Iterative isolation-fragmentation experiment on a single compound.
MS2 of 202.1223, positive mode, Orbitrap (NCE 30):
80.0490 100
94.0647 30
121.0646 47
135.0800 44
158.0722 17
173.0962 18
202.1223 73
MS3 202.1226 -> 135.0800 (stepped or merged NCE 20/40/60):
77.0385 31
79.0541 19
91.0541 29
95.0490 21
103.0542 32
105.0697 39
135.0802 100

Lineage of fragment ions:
C13H16NO+ -(C4H5N)-> C9H11O+
Precursor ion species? [M+H-H2O]+
Molecular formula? C13H17NO2
Structure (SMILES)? COc1ccc(C(=O)C2CCNCC2)cc1
